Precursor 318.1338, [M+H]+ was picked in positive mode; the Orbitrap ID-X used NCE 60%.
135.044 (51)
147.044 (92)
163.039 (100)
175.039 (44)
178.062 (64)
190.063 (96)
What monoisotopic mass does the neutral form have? 317.1263. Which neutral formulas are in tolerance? C8H21FN5O5P (+0.3 ppm), C17H19NO5 (+0.6 ppm), C14H20FNO6 (-3.0 ppm), C11H20N5O4P (+3.9 ppm); 21 CHNOPSFCl formulas within 5 ppm. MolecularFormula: C17H19NO5. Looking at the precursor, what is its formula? C17H20NO5+. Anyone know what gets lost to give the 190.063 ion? C6H10NO2. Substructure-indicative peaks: 163.039 = caffeoyl acylium, 147.044 = coumaroyl acylium. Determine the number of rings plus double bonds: 9. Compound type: Cinnamic acids and derivatives. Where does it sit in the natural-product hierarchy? Alkaloids / Lysine alkaloids. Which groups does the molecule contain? amide, imide, methoxy, benzene ring. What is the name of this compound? Piperlongumine. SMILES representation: COc1cc(C=CC(=O)N2CCC=CC2=O)cc(OC)c1OC.
